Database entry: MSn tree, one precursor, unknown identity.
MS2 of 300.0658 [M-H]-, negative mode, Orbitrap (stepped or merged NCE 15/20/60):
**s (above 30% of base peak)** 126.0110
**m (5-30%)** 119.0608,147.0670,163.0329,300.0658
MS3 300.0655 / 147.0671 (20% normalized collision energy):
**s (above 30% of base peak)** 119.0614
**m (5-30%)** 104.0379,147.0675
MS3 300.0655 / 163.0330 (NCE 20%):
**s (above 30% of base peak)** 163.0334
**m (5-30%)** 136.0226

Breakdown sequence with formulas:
C14H11ClN5O-, minus C7H4ClNO gives C7H7N4-
Q: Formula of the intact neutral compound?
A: C14H12ClN5O
Q: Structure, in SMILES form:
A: Cn1nnc2cc(NC(=O)Nc3ccc(Cl)cc3)ccc21
Q: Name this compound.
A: N-(4-chlorophenyl)-N'-(1-methyl-1H-1,2,3-benzotriazol-5-yl)urea
